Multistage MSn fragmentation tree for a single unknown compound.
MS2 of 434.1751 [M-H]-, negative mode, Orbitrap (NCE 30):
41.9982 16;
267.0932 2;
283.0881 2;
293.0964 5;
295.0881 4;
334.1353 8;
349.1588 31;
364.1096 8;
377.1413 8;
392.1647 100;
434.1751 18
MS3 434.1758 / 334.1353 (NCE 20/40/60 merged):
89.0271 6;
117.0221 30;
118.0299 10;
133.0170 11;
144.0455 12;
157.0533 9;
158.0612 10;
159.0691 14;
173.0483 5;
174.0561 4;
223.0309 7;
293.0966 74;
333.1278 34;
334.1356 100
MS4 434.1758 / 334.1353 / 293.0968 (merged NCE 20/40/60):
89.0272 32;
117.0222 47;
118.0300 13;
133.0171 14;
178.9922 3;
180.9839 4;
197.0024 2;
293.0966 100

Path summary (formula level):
C21H28N3O5S-, minus C4H6NO2 gives C17H22N2O3S-, minus C3H5 gives C14H17N2O3S-
Anyone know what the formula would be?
C21H29N3O5S
Connectivity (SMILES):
CCc1noc(NC(C)=O)c1-c1ccc(OC)c(S(=O)(=O)NC2CCCCCC2)c1
Name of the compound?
N-{4-[3-(CYCLOHEPTYLSULFAMOYL)-4-METHOXYPHENYL]-3-ETHYL-1,2-OXAZOL-5-YL}ACETAMIDE
